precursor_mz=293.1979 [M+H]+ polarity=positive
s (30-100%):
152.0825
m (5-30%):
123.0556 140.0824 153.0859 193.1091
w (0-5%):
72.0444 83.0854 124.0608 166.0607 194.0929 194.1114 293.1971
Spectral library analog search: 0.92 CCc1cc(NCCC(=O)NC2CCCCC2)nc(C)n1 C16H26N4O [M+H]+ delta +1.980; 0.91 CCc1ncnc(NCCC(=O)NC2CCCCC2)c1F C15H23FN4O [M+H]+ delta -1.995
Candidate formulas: C15H24N4O2 (+2.4 ppm), C14H29ClN2O2 (-3.9 ppm), C12H28N4O2S (-9.2 ppm); 10 CHNOPSFCl formulas within 10 ppm
Formula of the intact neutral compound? C15H24N4O2
Write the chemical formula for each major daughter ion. 193.1091 C9H13N4O+, 152.0825 C7H10N3O+, 140.0824 C6H10N3O+, 123.0556 C6H7N2O+
Substructures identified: amide; methoxy; pyrimidine
Write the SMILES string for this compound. COc1nc(C)cc(NCCC(=O)NC2CCCCC2)n1
Instrument: Bruker timsTOF Pro 2
Collision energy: 40 eV
Collision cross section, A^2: 179.8
